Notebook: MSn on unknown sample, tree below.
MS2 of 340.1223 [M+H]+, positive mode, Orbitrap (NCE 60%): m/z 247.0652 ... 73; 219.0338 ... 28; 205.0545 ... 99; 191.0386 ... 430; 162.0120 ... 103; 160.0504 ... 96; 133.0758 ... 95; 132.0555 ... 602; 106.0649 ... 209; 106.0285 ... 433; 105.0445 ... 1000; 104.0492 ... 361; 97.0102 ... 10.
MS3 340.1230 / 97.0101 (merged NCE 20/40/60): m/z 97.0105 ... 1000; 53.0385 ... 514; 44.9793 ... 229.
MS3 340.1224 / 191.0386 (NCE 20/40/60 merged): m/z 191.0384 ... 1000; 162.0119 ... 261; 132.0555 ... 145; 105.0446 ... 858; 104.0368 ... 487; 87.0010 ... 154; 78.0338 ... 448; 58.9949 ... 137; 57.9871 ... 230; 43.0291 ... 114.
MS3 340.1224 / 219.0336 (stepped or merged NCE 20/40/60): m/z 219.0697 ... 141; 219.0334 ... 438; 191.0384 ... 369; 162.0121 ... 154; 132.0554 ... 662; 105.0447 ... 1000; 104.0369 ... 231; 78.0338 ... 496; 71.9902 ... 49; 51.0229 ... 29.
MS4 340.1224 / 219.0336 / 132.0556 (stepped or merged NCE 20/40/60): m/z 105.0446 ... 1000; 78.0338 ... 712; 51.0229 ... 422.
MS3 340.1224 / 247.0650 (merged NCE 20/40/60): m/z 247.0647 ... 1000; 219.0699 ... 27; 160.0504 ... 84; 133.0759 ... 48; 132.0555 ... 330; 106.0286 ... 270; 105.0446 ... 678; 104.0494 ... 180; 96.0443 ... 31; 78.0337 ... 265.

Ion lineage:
C17H18N5OS+, minus C9H11NO gives C8H7N4S+
C17H18N5OS+, minus C8H11N gives C9H7N4OS+
C17H18N5OS+, minus C6H7N gives C11H11N4OS+
Q: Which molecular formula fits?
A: C17H17N5OS
Q: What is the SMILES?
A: CCn1c(SCC(=O)Nc2ccccc2)nnc1-c1cccnc1
